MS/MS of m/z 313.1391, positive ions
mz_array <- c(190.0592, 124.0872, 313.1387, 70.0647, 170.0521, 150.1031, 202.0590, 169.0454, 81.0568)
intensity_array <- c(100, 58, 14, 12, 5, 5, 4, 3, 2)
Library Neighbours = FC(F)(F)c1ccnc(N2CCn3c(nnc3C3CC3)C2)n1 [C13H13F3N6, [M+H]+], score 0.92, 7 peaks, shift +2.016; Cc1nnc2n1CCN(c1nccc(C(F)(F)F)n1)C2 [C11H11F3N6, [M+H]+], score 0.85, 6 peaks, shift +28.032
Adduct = [M+H]+
Candidate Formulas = C16H25O2PS (+1.7 ppm), C13H15F3N6 (+2.5 ppm), C16H22FO3P (+8.9 ppm); 41 CHNOPSFCl formulas within 10 ppm
Formula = C13H15F3N6
Smiles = CC(C)c1nnc2n1CCN(c1nccc(C(F)(F)F)n1)C2
Instrument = Bruker timsTOF Pro 2
Collision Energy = 40 eV
Ccs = 170.0
